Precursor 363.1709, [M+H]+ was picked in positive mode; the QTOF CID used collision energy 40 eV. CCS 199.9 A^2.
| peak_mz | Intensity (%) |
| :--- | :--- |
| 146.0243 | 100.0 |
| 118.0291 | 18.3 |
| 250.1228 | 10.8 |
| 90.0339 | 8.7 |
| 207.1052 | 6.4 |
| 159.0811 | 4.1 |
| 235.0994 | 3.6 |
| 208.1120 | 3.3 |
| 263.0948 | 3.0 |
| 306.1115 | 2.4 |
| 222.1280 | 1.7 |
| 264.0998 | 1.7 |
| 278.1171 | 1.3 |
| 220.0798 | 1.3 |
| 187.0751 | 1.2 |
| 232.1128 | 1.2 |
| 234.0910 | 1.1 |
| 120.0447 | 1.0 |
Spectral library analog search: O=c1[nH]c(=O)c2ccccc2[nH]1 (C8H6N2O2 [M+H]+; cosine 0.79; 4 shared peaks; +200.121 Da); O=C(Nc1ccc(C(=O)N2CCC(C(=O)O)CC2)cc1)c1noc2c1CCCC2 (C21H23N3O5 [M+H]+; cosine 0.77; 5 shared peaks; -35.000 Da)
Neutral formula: C22H22N2O3
Assign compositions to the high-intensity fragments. 250.1228 C17H16NO+; 146.0243 C8H4NO2+; 118.0291 C7H4NO+
Seeing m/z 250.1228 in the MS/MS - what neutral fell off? C5H7NO2
Suggested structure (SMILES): Cc1ccc2c(CC(=O)Nc3cccc(C(=O)NC4CC4)c3)coc2c1C
